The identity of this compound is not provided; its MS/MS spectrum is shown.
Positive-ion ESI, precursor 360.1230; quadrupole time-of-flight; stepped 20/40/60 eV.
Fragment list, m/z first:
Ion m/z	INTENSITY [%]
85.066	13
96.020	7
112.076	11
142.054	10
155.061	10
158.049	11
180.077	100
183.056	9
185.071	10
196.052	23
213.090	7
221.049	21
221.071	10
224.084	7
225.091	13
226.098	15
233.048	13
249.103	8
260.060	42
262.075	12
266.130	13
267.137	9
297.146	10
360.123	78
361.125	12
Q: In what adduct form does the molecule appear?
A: [M+H]+
Q: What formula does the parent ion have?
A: C17H19ClN5O2+
Q: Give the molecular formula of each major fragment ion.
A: 180.077 C8H10N3O2+; 155.061 C10H7N2+; 85.066 C5H9O+
Q: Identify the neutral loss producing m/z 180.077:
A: C9H9ClN2
Q: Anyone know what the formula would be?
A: C17H18ClN5O2
Q: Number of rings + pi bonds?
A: 11
Q: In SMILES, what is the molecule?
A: CCN(C(=O)c1cn(CC2(C)COC2)nn1)c1ccc(C#N)c(Cl)c1
